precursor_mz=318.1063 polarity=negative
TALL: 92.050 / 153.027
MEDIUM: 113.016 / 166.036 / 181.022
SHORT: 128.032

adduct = [M-H]-
candidate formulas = C16H15F2N3O2 (+1.1 ppm), C18H19ClFNO (-1.1 ppm), C15H20ClF2NO2 (-4.7 ppm), C12H21ClF3NO3 (-8.2 ppm), C9H20F2N3O5P (+8.5 ppm); 50 CHNOPSFCl formulas within 10 ppm
formula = C16H15F2N3O2
fragments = 181.022 C8H3F2N2O-; 153.027 C7H3F2N2-; 92.050 C6H6N-
smiles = CC(=O)Nc1cc(F)c(F)cc1NCC(=O)Nc1ccccc1
instrument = Bruker timsTOF Pro 2
collision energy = 60 eV
ccs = 180.4
